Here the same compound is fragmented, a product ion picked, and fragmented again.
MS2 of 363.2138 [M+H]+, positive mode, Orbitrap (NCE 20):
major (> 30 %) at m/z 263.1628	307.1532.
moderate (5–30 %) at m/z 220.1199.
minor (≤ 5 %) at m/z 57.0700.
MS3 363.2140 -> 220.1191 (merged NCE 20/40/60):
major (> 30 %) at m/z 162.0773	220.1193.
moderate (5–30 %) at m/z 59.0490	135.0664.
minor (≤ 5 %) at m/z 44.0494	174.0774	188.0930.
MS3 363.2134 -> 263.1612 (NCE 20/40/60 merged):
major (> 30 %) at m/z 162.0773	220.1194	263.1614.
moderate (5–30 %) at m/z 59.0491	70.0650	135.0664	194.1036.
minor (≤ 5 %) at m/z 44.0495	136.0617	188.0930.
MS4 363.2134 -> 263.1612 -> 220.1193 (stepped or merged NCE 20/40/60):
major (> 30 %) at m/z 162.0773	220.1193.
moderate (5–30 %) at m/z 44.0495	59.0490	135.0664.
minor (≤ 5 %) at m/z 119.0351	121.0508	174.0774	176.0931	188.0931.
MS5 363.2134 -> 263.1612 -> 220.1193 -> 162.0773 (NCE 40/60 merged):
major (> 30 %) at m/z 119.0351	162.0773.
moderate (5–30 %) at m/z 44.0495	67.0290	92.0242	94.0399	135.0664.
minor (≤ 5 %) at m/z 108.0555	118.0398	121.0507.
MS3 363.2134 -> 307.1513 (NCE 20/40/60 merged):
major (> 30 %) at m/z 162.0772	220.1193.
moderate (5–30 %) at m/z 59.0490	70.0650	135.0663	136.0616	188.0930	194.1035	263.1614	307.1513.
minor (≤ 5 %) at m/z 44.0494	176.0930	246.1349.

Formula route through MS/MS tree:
C17H27N6O3+ -(C7H13NO2)-> C10H14N5O+
C17H27N6O3+ -(C5H8O2)-> C12H19N6O+ -(C2H5N)-> C10H14N5O+ -(C3H6O)-> C7H8N5+
C17H27N6O3+ -(C4H8)-> C13H19N6O3+
Question: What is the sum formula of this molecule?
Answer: C17H26N6O3
Question: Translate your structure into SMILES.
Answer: O=C(OC(C)(C)C)N1CCN(c2ncnc3c2ncn3CCOC)CC1
